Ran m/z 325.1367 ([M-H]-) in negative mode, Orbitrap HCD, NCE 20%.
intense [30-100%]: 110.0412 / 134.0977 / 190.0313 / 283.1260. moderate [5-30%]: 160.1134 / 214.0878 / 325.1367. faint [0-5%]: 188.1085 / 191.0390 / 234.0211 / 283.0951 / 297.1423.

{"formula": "C19H19FN2O2", "name": "1-(4-fluorophenyl)-3-(4-isopropylanilino)-2,5-pyrrolidinedione", "smiles": "CC(C)c1ccc(NC2CC(=O)N(c3ccc(F)cc3)C2=O)cc1"}
